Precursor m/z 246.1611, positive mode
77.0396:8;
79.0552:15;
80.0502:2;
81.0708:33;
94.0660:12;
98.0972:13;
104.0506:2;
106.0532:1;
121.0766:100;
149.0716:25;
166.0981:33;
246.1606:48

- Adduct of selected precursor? [M+H]+
- What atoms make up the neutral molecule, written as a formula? C14H19N3O
- Groups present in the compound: amide; pyrazole
- Proposed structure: O=C(NC1CC2CC2C1)C1CCc2cn[nH]c2C1
- MS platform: Bruker timsTOF Pro 2
- Which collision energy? stepped 20/40/60 eV
